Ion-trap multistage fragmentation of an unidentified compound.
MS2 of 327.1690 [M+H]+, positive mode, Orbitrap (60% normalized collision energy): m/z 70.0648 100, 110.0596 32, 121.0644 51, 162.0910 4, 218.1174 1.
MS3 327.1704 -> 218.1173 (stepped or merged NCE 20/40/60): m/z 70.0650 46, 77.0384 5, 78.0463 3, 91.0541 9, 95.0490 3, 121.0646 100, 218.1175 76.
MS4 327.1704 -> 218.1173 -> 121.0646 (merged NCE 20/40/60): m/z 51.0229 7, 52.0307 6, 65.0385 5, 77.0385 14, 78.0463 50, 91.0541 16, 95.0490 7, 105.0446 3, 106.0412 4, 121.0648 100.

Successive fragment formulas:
C19H23N2O3+ -(C6H7NO)-> C13H16NO2+ -(C5H7NO)-> C8H9O+
{"formula": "C19H22N2O3", "smiles": "COc1ccc(CC(=O)N2CCC(Oc3ccc(C)cn3)C2)cc1"}
